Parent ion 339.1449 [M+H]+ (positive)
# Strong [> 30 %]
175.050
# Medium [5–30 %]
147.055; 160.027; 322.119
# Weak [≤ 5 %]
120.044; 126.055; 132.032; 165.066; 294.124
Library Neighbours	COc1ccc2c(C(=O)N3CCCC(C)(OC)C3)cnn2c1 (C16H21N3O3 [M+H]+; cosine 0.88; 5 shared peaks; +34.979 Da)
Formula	C18H18N4O3
Smiles	COc1ccn2ncc(C(=O)NC(Cc3ccccc3)C(N)=O)c2c1
Instrument	Orbitrap ID-X
Collision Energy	merged NCE 15/20/60
